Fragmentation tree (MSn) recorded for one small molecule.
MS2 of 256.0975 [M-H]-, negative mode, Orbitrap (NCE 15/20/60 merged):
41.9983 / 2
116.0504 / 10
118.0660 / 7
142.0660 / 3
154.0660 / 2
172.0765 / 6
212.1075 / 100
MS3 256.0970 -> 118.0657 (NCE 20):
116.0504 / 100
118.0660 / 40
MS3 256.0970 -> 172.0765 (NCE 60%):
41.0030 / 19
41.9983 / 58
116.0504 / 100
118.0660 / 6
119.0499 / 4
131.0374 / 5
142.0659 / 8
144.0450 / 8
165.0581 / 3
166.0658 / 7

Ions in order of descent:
C15H14NO3- -(C7H6O3)-> C8H8N-
C15H14NO3- -(C4H4O2)-> C11H10NO-
- Formula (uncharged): C15H15NO3
- Annotated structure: O=C(O)C1CN(C(=O)C2CC23CC3)c2ccccc21
- What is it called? 1-{spiro[2.2]pentane-1-carbonyl}-2,3-dihydro-1H-indole-3-carboxylic acid
